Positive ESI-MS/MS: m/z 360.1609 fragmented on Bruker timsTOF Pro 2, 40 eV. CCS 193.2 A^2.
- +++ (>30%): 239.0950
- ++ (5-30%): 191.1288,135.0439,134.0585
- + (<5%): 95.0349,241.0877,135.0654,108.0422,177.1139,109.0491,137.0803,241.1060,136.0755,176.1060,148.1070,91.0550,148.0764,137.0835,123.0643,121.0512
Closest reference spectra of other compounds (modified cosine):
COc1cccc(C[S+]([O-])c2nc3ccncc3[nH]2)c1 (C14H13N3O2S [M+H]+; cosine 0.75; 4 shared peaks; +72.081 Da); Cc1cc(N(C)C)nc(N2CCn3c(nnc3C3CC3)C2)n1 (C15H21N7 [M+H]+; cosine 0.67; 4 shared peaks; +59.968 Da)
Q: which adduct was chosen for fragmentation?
[M+Na]+
Formula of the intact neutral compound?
C18H27NO3S
Report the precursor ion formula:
C18H27NNaO3S+
Output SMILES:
COc1cccc(CS(=O)CC(=O)NC2CCCCCCC2)c1
